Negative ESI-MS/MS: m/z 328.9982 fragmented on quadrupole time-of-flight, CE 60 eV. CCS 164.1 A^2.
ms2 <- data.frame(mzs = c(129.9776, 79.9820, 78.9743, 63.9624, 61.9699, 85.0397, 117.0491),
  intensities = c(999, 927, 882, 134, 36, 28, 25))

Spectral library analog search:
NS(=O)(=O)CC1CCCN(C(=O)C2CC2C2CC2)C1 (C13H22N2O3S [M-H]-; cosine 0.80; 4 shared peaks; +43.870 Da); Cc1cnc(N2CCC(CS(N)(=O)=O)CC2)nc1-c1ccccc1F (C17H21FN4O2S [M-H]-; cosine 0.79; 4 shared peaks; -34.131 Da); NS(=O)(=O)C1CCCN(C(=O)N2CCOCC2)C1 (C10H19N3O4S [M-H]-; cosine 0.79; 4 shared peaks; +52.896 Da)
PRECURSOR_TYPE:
[M-H]-
What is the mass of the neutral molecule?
330.0053
Candidate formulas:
C11H8F2N4O2S2 (-0.6 ppm), C10H10ClF3N2O3S (+0.6 ppm), C8H7ClF4N6S (-6.9 ppm), C8H14Cl2F2O7 (-9.1 ppm), C12H7FO10 (+9.6 ppm); 112 CHNOPSFCl formulas within 10 ppm
Which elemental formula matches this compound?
C10H10ClF3N2O3S
Which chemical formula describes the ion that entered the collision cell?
C10H9ClF3N2O3S-
Peak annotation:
129.9776 CH2F2NO2S-, 79.9820 H2NO2S-, 63.9624 O2S-, 61.9699 NOS-
Substructures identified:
amide; sulfonamide; benzene ring; aryl fluoride; aryl chloride
Candidate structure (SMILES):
O=C(NCCNS(=O)(=O)C(F)F)c1cccc(F)c1Cl
Compound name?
2-chloro-N-[2-(difluoromethanesulfonamido)ethyl]-3-fluorobenzamide
